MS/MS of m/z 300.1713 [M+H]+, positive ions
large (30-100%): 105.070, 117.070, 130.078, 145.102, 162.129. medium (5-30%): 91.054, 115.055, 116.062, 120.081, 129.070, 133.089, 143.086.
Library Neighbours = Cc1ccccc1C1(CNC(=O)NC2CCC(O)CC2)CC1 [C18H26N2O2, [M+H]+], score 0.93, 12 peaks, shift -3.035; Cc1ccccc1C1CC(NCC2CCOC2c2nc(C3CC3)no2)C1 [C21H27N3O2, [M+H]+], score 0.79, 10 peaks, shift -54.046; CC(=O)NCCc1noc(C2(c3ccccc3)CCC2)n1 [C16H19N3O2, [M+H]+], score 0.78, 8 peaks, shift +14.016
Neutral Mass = 299.1634
Candidate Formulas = C17H21N3O2 (+2.2 ppm), C15H26NO3P (-3.4 ppm), C14H25ClF3N (+4.2 ppm), C9H25N5O4S (+4.3 ppm), C13H27ClFNO3 (-7.8 ppm); 22 CHNOPSFCl formulas within 10 ppm
Formula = C17H21N3O2
Fragments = 162.129 C11H16N+, 145.102 C11H13+, 130.078 C10H10+, 117.070 C9H9+, 105.070 C8H9+
Name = 1-(3,5-dimethyl-1,2-oxazol-4-yl)-3-{[1-(2-methylphenyl)cyclopropyl]methyl}urea
Smiles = Cc1ccccc1C1(CNC(=O)Nc2c(C)noc2C)CC1
Instrument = Bruker timsTOF Pro 2
Collision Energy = 40 eV
Ccs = 171.2
